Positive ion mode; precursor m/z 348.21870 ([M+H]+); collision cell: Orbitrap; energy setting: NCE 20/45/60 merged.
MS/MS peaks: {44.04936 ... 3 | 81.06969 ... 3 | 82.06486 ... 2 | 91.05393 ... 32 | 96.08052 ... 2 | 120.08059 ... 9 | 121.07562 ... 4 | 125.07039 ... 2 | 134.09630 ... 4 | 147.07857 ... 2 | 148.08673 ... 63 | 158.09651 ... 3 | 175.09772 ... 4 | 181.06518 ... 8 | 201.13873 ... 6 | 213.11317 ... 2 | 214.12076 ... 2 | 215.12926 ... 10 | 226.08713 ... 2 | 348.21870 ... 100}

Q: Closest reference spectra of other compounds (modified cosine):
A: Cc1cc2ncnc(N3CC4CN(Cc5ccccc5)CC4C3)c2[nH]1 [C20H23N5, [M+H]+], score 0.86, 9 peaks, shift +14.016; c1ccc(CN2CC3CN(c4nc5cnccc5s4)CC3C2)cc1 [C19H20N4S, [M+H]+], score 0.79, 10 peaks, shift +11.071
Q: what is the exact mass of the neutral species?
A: 347.2110
Q: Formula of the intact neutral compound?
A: C21H25N5
Q: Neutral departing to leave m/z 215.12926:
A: C9H11N
Q: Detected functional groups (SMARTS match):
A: tertiary amine, benzene ring, pyrrolidine, pyrazole, pyrimidine
Q: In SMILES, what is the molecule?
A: c1(CN2CC3CN(c4cc(C)nc5cc(C)nn45)CC3C2)ccccc1
